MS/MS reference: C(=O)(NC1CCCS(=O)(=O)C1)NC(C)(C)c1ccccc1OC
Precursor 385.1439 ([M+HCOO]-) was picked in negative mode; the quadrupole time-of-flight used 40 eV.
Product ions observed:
<peaks>
63.964 [0.129]
78.986 [0.838]
93.002 [1.000]
105.001 [0.140]
131.017 [0.267]
148.044 [0.730]
175.087 [0.669]
207.111 [0.189]
</peaks>
